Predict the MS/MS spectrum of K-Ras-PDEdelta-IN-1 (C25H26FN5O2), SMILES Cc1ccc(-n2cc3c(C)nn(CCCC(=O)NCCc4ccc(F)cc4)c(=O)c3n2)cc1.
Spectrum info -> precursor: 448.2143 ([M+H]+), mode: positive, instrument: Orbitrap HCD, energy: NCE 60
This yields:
103.054 (18, C8H7+), 123.060 (100, C8H8F+), 208.113 (24, C12H15FNO+), 226.098 (3), 241.109 (39, C13H13N4O+), 253.109 (42, C14H13N4O+), 265.146 (3), 281.140 (12, C16H17N4O+)
